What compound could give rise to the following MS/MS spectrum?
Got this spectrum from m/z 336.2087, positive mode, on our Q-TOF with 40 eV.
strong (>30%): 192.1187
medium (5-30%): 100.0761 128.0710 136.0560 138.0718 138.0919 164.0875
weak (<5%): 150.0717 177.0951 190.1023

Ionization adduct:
[M+H]+
What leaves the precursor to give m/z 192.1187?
C6H12N2O2
Suggest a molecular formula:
C18H26FN3O2
Tentative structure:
CNC(=O)CCCC(=O)NC1CCCN(c2cc(C)ccc2F)C1
